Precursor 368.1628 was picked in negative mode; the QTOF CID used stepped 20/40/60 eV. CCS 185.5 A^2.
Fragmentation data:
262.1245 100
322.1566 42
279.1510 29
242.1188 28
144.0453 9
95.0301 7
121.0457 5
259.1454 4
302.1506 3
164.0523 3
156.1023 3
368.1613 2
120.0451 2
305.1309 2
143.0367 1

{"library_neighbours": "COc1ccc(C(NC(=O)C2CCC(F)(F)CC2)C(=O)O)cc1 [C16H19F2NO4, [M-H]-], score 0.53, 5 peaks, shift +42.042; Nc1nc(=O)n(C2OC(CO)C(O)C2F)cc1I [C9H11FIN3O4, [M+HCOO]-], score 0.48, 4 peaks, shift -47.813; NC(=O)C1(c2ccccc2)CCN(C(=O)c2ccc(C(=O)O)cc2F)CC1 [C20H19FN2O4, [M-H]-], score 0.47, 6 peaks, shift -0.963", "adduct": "[M-H]-", "formula": "C20H23N3O4", "fragments": "322.1566 C19H20N3O2-; 302.1506 C16H20N3O3-; 279.1510 C18H19N2O-; 242.1188 C15H16NO2-; 164.0523 C12H6N-; 156.1023 C8H14NO2-; 144.0453 C9H6NO-", "smiles": "Cc1c(C(=O)O)cnn1-c1ccc(C(=O)NC2CCCC3OCCC23)cc1"}
